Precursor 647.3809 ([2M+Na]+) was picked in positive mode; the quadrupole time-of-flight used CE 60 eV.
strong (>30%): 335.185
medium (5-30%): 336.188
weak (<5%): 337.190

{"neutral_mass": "312.1950", "formula": "C18H24N4O", "precursor_ion": "C36H48N8NaO2+", "fragments": "335.185 C18H24N4NaO+"}
